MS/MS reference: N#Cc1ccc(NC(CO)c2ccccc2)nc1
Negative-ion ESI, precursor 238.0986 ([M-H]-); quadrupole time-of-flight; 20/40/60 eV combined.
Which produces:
	(208.0878,100) = C13H10N3-
	(116.0250,25) = C6H2N3-
	(103.0294,17) = C6H3N2-
	(181.0771,7) = C12H9N2-
	(179.0621,3) = C12H7N2-
Collision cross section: 168.6
